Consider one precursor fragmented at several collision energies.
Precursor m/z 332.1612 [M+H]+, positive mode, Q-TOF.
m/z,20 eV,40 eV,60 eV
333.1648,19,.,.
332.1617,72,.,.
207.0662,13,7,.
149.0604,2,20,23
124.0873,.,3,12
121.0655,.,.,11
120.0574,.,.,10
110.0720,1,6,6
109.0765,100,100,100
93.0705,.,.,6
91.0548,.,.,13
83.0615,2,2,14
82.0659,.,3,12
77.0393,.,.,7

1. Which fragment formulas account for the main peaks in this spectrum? 207.0662 C11H11O4+, 149.0604 C9H9O2+, 124.0873 C6H10N3+, 121.0655 C8H9O+, 109.0765 C6H9N2+, 91.0548 C7H7+, 83.0615 C4H7N2+
2. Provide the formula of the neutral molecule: C17H21N3O4
3. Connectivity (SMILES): Cc1cc(C(=O)NC(C)c2cnn(C)c2)cc(C)c1OCC(=O)O
